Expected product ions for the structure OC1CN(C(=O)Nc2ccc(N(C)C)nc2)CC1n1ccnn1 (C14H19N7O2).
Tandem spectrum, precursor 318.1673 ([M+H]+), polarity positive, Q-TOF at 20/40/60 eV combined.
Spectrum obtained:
large: 318.168 164.083 | medium: 233.141 149.060 121.041 | small: 162.068 148.052 120.033 86.061
CCS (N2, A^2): 176.7
